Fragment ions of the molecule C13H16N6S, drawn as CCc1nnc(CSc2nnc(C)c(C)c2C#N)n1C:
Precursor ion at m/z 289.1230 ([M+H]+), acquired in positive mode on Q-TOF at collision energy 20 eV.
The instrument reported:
#质荷比	相对强度	归属
70.0651	2
112.0869	2	C5H10N3+
124.0874	100	C6H10N3+
156.0596	14	C6H10N3S+
256.1434	16
289.1237	76	C13H17N6S+
Ion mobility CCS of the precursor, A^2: 168.6
